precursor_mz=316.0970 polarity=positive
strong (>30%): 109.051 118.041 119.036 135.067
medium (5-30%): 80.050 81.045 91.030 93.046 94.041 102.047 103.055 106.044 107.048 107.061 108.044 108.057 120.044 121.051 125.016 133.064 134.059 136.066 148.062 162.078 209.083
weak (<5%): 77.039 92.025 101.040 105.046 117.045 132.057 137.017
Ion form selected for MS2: [M+H]+
Chemical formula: C15H14ClN5O
Determine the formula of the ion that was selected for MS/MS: C15H15ClN5O+
Main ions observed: 148.062 C6H6N5+; 121.051 C5H5N4+; 119.036 C5H3N4+
Informative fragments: 125.016 = chlorobenzyl; 77.039 = phenyl
Assigned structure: Clc1ccc(C2CN(c3ncnc4[nH]ncc34)CCO2)cc1
MS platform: Bruker timsTOF Pro 2
CE: 60 eV
